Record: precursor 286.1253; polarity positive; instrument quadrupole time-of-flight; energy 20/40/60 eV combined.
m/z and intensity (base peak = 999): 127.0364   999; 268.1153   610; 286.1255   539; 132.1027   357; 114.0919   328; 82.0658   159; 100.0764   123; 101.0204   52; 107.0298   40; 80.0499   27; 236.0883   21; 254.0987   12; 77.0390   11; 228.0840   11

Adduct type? [M+H]+. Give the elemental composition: C14H17F2NO3. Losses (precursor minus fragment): H2O (water) to 268.1153. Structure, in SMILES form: COC1CC(CO)N(C(=O)Cc2c(F)cccc2F)C1.
